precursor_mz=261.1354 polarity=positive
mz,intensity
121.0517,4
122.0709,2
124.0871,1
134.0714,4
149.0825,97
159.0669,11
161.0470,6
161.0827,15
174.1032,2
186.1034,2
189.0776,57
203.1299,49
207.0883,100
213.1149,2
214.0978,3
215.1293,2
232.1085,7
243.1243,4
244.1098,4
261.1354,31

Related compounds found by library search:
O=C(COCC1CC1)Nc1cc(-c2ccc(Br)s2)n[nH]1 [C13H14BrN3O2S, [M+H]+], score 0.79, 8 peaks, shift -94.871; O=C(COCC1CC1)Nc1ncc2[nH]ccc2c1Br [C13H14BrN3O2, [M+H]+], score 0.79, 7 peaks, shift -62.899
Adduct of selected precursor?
[M+H]+
Assigned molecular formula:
C13H16N4O2
Canonical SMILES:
N#Cc1c(C2CC2)n[nH]c1NC(=O)COCC1CC1
Instrument:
Bruker timsTOF Pro 2
Energy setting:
20 eV
CCS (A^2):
162.3
